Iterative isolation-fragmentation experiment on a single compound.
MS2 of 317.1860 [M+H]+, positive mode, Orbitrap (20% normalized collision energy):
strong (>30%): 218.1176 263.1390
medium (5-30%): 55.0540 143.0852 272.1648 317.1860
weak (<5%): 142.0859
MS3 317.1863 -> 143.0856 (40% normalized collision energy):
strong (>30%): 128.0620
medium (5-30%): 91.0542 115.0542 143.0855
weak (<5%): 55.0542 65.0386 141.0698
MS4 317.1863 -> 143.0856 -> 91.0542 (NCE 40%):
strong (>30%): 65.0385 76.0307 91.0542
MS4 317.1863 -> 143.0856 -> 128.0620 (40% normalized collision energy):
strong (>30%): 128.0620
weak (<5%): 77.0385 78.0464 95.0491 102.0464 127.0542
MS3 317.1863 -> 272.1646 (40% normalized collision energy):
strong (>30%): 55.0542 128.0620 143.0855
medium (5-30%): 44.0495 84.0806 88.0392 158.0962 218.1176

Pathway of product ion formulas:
C18H25N2O3+ -(C7H14N2O3)-> C11H11+ -(C4H4)-> C7H7+
C18H25N2O3+ -(C7H14N2O3)-> C11H11+ -(CH3)-> C10H8+
C18H25N2O3+ -(CH3NO)-> C17H22NO2+
Formula	C18H24N2O3
Smiles	NC(=O)C1(c2ccccc2)CCN(C(=O)COCC2CC2)CC1
